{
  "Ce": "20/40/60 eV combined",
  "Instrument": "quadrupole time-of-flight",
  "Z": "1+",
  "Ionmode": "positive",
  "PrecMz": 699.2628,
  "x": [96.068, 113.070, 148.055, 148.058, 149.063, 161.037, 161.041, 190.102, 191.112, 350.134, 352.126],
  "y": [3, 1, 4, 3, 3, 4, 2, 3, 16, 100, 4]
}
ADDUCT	[2M+H]+
NEUTRAL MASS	349.1260
FORMULA	C17H20FN3O2S
SMILES	Cc1c(S(=O)(=O)N2CC3(CCCC3)c3c(F)cccc32)cnn1C
